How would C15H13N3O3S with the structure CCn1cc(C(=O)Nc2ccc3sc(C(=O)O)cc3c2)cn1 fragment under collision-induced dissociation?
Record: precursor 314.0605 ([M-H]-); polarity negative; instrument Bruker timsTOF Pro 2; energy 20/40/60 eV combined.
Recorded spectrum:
# S over 30%
270.071
# M 5 to 30%
147.015,148.022
# W up to 5%
174.003
Ion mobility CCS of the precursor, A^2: 256.8
